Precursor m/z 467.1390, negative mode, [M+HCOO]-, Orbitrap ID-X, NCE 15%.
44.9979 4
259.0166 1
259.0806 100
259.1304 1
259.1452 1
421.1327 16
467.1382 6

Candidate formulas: C22H19F5N2O (-2.3 ppm), C15H25ClFN6O3P (+2.3 ppm), C22H25ClF2N2S (+3.1 ppm), C17H26O12 (-3.9 ppm); 101 CHNOPSFCl formulas within 5 ppm. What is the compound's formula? C17H26O12. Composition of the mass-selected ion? C18H27O14-. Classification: Lipids and lipid-like molecules > Prenol lipids > Terpene glycosides. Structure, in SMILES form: C12C(OC3OC(CO)C(O)C(O)C3O)OC=C(C(=O)OC)C1C(O)C(O)C2CO. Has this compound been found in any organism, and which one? Nyctanthes arbor-tristis, Morinda coreia.
